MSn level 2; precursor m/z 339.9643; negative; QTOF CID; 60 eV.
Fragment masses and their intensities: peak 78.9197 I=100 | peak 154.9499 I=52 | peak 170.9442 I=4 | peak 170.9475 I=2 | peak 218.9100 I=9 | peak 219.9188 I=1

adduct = [M-H]-
formula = C13H12BrNO3S
smiles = COc1ccc(NS(=O)(=O)c2ccc(Br)cc2)cc1
